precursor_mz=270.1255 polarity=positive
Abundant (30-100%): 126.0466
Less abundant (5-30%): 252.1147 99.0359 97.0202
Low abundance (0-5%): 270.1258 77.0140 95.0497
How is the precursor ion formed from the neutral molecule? [M+H]+. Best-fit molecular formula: C12H16FN3O3. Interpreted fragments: 252.1147 C12H15FN3O2+; 126.0466 C5H5FN3+; 99.0359 C4H4FN2+; 97.0202 C4H2FN2+. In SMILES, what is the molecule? O=C(O)C(CNc1ncc(F)cn1)C1CCOCC1. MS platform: Bruker timsTOF Pro 2. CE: 20/40/60 eV combined.
